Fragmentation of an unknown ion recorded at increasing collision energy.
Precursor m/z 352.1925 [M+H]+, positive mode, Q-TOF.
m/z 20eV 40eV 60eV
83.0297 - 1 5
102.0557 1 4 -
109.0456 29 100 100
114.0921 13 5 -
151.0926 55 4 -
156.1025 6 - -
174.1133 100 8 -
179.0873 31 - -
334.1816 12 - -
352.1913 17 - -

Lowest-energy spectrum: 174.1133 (C8H16NO3+) on top. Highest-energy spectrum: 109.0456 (C7H6F+) on top.
FRAGMENTS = 334.1816 C19H25FNO3+; 179.0873 C11H12FO+; 174.1133 C8H16NO3+; 151.0926 C10H12F+; 114.0921 C6H12NO+; 109.0456 C7H6F+
FORMULA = C19H26FNO4
NAME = 3-[4-(2-fluorophenyl)-2-methyl-N-(oxan-4-yl)butanamido]propanoic acid
SMILES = CC(CCc1ccccc1F)C(=O)N(CCC(=O)O)C1CCOCC1
